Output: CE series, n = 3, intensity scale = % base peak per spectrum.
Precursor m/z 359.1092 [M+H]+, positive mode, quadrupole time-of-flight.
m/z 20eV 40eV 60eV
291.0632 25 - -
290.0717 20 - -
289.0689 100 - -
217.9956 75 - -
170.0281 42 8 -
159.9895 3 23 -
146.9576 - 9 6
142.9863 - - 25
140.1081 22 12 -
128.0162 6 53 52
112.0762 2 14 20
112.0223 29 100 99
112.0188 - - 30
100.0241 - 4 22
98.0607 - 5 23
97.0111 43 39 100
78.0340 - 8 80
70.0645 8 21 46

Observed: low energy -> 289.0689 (C11H17N2O3S2+) base peak; high energy -> 97.0111 (C5H5S+) base peak.
FRAGMENTS: 289.0689 C11H17N2O3S2+, 217.9956 C7H8NO3S2+, 170.0281 C7H8NO2S+, 159.9895 C5H6NOS2+, 140.1081 C8H14NO+, 128.0162 C5H6NOS+, 112.0762 C6H10NO+, 112.0223 C5H6NS+
FORMULA: C15H22N2O4S2
SMILES: CC(=O)NCc1ccc(S(=O)(=O)N(CC2CCOC2)C2CC2)s1
